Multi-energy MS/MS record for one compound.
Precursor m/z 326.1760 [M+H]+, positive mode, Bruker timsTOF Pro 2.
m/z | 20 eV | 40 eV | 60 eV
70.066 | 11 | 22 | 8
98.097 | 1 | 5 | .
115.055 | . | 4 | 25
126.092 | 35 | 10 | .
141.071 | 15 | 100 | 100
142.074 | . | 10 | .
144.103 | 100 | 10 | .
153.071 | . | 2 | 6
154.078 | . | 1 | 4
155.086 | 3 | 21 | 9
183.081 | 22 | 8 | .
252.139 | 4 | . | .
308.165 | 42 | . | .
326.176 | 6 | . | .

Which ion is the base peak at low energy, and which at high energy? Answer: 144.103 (C7H14NO2+) and 141.071 (C11H9+), respectively.
1. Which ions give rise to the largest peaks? 308.165 C20H22NO2+; 183.081 C13H11O+; 155.086 C12H11+; 144.103 C7H14NO2+; 141.071 C11H9+; 126.092 C7H12NO+; 70.066 C4H8N+
2. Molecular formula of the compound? C20H23NO3
3. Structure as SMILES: CC(CN(C(=O)CCc1ccc2ccccc2c1)C1CC1)C(=O)O
4. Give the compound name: 3-[N-cyclopropyl-3-(naphthalen-2-yl)propanamido]-2-methylpropanoic acid
